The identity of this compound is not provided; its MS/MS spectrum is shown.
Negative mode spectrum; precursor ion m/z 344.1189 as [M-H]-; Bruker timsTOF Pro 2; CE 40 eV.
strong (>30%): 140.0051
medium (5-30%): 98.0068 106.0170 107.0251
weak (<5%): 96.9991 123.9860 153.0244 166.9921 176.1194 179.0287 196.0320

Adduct [M-H]- -> M = 344.1189 + 1.0073 = 345.1262 Da
65 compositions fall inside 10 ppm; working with C16H19N5O2S (+0.7 ppm; RDBE 10).
Fragment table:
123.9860 C5H2NOS-, loss of C11H16N4O
98.0068 C4H4NS-, loss of C12H14N4O2
96.9991 C4H3NS-, loss of C12H15N4O2
These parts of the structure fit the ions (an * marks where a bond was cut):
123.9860 *c1sccc1C(N)=O
98.0068 *Nc1sccc1*
96.9991 *Nc1sccc1*
Final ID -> c12nc(C)ncc1CCN(C(C)C(=O)Nc1sccc1C(N)=O)C2 | C16H19N5O2S
